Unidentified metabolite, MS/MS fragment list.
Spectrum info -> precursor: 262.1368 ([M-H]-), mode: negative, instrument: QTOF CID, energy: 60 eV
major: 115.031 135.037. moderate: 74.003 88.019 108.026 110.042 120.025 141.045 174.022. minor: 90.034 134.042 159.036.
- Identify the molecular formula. C14H18FN3O
- Give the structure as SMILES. CC(Nc1ccc(F)cc1C#N)C(=O)NC(C)(C)C
